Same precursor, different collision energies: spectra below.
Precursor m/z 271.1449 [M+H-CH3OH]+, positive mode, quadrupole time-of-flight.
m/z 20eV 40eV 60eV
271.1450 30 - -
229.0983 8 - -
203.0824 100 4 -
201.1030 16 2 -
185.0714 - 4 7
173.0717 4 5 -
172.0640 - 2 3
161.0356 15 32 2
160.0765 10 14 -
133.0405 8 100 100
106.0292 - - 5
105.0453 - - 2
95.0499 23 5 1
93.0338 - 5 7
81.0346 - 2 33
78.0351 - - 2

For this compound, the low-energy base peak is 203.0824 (C11H11N2O2+) and the high-energy base peak is 133.0405 (C7H5N2O+).
Fragment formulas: 203.0824 C11H11N2O2+; 201.1030 C12H13N2O+; 161.0356 C8H5N2O2+; 133.0405 C7H5N2O+; 95.0499 C6H7O+; 81.0346 C5H5O+
Best-fit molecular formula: C17H22N2O3
Structural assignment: COC(C)(c1nc(-c2ccc(OC(C)C)cc2)no1)C1CC1
